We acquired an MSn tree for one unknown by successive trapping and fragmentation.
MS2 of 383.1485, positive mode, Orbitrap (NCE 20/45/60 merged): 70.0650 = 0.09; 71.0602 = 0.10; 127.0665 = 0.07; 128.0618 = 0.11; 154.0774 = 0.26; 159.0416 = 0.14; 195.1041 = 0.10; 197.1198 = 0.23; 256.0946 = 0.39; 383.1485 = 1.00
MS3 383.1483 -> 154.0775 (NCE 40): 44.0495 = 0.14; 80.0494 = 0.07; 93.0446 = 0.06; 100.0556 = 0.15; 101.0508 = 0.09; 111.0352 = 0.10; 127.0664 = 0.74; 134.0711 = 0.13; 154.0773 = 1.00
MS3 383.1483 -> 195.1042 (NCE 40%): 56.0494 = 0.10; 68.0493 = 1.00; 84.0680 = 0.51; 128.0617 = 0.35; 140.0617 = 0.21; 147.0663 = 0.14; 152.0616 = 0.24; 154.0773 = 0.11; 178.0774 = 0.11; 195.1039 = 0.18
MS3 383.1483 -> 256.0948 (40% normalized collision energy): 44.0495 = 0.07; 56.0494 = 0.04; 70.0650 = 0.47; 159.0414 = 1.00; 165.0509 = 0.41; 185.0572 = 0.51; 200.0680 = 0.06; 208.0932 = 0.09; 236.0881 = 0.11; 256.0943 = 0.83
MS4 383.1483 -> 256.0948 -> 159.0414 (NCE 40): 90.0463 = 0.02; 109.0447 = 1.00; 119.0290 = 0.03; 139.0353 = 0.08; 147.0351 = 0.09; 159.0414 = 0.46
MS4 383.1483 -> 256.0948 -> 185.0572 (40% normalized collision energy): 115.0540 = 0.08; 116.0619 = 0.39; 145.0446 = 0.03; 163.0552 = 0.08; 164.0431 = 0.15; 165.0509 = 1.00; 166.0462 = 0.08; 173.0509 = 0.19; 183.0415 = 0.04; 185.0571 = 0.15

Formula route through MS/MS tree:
C18H19F4N4O+ -(C11H10F3NO)-> C7H9FN3+
C18H19F4N4O+ -(C9H7F3O)-> C9H12FN4+
C18H19F4N4O+ -(C5H6FN3)-> C13H13F3NO+ -(C5H7NO)-> C8H6F3+
{"adduct": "[M+H]+", "formula": "C18H18F4N4O", "smiles": "Cc1ncnc(N2CCN(C(=O)Cc3cccc(C(F)(F)F)c3)CC2)c1F", "name": "1-[4-(5-fluoro-6-methylpyrimidin-4-yl)piperazin-1-yl]-2-[3-(trifluoromethyl)phenyl]ethan-1-one"}
